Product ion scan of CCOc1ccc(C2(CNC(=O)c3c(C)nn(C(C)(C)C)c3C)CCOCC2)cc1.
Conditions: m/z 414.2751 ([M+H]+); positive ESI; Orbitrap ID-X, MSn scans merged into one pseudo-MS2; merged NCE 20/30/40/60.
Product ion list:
(179.118, 0.08) <C10H15N2O+> / (123.055, 1.00) <C6H7N2O+> / (97.076, 0.06) <C5H9N2+> / (82.029, 0.06) / (67.018, 0.10) / (65.039, 0.04) <C5H5+> / (54.034, 0.09) / (42.034, 0.05) <C2H4N+>
